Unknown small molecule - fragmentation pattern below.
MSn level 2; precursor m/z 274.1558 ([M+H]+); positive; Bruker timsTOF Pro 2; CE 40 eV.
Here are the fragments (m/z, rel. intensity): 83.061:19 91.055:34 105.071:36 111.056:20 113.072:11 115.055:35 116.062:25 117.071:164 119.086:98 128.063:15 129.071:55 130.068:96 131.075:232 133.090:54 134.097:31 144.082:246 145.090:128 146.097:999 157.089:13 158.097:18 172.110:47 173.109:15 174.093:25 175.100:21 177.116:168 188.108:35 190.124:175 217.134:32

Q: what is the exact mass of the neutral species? 273.1477. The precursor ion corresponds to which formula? C15H20N3O2+. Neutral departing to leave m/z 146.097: C5H8N2O2. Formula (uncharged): C15H19N3O2. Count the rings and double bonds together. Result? 8. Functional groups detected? tertiary amine; benzene ring; morpholine. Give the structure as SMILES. Cc1ccccc1C1CN(Cc2nonc2C)CCO1.
